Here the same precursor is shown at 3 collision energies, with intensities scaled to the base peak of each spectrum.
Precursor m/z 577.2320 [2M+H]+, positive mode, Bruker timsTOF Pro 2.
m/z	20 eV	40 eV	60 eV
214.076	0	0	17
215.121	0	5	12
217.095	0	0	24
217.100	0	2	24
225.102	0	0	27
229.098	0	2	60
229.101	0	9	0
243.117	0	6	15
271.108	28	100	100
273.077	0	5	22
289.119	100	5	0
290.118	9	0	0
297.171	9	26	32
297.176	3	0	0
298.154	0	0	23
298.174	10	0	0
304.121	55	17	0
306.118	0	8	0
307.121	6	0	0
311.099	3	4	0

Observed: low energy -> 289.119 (C15H17N2O4+) base peak; high energy -> 271.108 (C15H15N2O3+) base peak.
{"fragments": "289.119 C15H17N2O4+, 271.108 C15H15N2O3+, 229.098 C13H13N2O2+, 225.102 C14H13N2O+, 217.095 C12H13N2O2+", "formula": "C15H16N2O4", "smiles": "O=C(O)C1CC1C(=O)Nc1cccc(N2CCCC2=O)c1", "name": "2-{[3-(2-oxopyrrolidin-1-yl)phenyl]carbamoyl}cyclopropane-1-carboxylic acid"}
